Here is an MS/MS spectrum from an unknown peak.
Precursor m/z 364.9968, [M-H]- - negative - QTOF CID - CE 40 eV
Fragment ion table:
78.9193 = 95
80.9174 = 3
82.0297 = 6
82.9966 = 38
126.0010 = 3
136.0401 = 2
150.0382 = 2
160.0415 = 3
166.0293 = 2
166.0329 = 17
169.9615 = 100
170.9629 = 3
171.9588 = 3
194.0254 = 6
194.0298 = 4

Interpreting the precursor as [M-H]- gives M = 364.9968 + 1.0073, i.e. 366.0041 Da.
The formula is C15H15BrN2O2S (+0.9 ppm, RDBE 9).
Sub-formulas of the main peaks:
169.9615 C6H5BrN-, loss of C9H9NO2S
166.0329 C8H8NOS-, loss of C7H6BrNO
126.0010 C5H4NOS-, loss of C10H10BrNO
82.9966 C4H3S-, loss of C11H11BrN2O2
82.0297 C4H4NO-, loss of C11H10BrNOS
78.9193 Br-, loss of C15H14N2O2S; bromide
Substructures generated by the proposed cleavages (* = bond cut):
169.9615 *Nc1ccc(Br)cc1
166.0329 *CCCNC(=O)c1ccsc1
126.0010 *NC(=O)c1ccsc1
82.9966 *c1ccsc1
Annotation: O=C(CCCNC(=O)c1ccsc1)Nc1ccc(Br)cc1, C15H15BrN2O2S
